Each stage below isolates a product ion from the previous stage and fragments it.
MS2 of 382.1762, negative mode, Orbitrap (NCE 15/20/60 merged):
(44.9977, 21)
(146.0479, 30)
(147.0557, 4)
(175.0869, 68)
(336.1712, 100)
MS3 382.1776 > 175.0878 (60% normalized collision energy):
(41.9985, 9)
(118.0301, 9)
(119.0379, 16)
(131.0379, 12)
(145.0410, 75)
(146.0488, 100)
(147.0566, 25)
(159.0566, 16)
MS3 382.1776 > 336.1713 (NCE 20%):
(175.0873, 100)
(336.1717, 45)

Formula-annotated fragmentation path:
C21H24N3O4- -(C11H13NO3)-> C10H11N2O-
C21H24N3O4- -(CH2O2)-> C20H22N3O2-
{"adduct": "[M+HCOO]-", "formula": "C20H23N3O2", "smiles": "N(CCCc1ccccc1)C(=O)Nc1ccc2c(c1)CC(=O)N2CC"}
